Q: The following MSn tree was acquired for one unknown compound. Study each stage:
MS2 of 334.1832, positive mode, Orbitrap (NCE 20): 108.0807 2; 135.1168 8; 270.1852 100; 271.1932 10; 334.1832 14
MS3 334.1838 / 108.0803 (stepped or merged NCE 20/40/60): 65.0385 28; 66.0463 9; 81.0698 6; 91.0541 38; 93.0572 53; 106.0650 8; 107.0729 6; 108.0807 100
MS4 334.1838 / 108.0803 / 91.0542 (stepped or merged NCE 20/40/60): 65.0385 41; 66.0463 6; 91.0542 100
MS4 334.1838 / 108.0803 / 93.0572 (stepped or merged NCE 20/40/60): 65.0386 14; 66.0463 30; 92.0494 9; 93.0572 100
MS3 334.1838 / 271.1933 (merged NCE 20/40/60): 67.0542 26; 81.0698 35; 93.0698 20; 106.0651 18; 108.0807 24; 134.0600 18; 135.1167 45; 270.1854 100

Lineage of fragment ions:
C19H28NO2S+, minus C12H18O2S gives C7H10N+, minus H3N gives C7H7+
C19H28NO2S+, minus C12H18O2S gives C7H10N+, minus CH3 gives C6H7N+
C19H28NO2S+, minus CH3OS gives C18H25NO+
1. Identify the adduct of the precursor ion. [M+H]+
2. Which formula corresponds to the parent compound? C19H27NO2S
3. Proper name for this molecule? N-[3-(methanesulfinylmethyl)phenyl]-decahydronaphthalene-2-carboxamide
4. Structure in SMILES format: C[S+]([O-])Cc1cccc(NC(=O)C2CCC3CCCCC3C2)c1
